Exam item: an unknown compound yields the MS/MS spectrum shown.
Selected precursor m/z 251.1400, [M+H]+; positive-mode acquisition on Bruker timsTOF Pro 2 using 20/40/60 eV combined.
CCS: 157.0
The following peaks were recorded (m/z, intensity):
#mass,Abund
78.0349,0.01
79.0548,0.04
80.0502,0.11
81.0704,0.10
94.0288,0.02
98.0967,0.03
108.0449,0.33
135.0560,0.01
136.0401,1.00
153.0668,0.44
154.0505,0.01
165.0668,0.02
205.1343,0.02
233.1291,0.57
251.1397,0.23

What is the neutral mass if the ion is [M+H]+? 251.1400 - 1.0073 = 250.1327 Da.
10 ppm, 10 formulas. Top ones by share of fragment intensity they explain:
C13H18N2O3 +3.9 ppm, 100%
C11H15FN6 -6.0 ppm, 11%
C8H19ClN6O +7.3 ppm, 80%
C7H19N6O2P +8.0 ppm, 33%
Second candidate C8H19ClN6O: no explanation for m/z 205.1343. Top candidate C13H18N2O3: C12H17N2O+.
Chosen: C13H18N2O3. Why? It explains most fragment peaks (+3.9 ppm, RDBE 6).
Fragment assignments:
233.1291 C13H17N2O2+, loss of water (H2O)
153.0668 C7H9N2O2+, loss of C6H10O
136.0401 C7H6NO2+, loss of C6H13NO
108.0449 C6H6NO+, loss of C7H13NO2
80.0502 C5H6N+, loss of C8H13NO3
With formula C13H18N2O3, the structure that explains the spectrum is O=C(NC1CCCCC1O)c1ncoc1C1CC1.
